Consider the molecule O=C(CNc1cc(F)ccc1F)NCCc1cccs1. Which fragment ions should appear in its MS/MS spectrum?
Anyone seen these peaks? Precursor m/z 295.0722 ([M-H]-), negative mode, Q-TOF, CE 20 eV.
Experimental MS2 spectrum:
>30%:
165.0470 [C8H6FN2O-] / 185.0529 [C8H7F2N2O-]
5-30%:
135.0373 / 167.0425 [C8H5F2N2-] / 275.0658 [C14H12FN2OS-] / 295.0729 [C14H13F2N2OS-]
<5%:
97.0122 [C5H5S-]
Collision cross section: 169.6
